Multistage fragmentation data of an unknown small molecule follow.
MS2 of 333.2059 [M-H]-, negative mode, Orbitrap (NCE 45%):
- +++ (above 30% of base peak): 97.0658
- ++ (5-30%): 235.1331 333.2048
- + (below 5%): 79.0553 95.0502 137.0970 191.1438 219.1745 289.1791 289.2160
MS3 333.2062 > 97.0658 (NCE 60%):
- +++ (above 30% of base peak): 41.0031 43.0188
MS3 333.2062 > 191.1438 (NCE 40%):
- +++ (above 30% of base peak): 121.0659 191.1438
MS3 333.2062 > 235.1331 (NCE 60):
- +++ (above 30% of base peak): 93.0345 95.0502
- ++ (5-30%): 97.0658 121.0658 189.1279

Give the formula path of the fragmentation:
C20H29O4- -(C14H20O3)-> C6H9O-
C20H29O4- -(C7H10O3)-> C13H19O-
C20H29O4- -(C6H10O)-> C14H19O3-
Formula	C20H30O4
Class	Organic oxygen compounds > Organooxygen compounds > Alcohols and polyols
Smiles	C1(C)(C(=O)O)CCCC2(C)C(=O)C3(CCC12)CC(C)(C=C)CC3O
Name	challenge-153
